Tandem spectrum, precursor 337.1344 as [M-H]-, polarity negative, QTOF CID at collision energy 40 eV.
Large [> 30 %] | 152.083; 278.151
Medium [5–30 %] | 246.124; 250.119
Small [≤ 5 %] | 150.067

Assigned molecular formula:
C15H22N4O3S
Elucidated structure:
COC1(CC(=O)N2CCC(C(=O)Nc3nncs3)CC2)CCC1
Compound:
1-[2-(1-methoxycyclobutyl)acetyl]-N-(1,3,4-thiadiazol-2-yl)piperidine-4-carboxamide
